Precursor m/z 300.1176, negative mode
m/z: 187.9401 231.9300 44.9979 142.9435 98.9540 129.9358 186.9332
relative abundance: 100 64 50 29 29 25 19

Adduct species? [M-H]-. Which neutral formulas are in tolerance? C16H19N3OS (0.0 ppm), C14H21FNO3P (+1.9 ppm), C8H23N5O3S2 (+2.1 ppm); 13 CHNOPSFCl formulas within 5 ppm. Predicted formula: C16H19N3OS. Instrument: Orbitrap ID-X, MSn scans merged into one pseudo-MS2. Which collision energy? NCE 15/20/40/60 merged.
